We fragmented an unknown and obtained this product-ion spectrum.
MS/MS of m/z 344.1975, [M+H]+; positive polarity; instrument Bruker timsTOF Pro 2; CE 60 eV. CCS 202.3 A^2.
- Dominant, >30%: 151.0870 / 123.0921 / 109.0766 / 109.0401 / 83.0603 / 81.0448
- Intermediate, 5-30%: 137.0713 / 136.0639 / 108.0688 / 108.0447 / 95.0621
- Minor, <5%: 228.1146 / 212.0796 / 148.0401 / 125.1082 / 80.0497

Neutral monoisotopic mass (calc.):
343.1896
What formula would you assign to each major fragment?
151.0870 C8H11N2O+; 123.0921 C7H11N2+; 109.0766 C6H9N2+; 109.0401 C5H5N2O+; 83.0603 C4H7N2+
Give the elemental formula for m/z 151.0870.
C8H11N2O+
Molecular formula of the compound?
C19H25N3O3
Groups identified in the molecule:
amide, benzene ring, pyrazole
Which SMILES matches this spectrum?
CC(C)c1cc(C(=O)Nc2ccc(OCC3CCOC3)cc2)n(C)n1
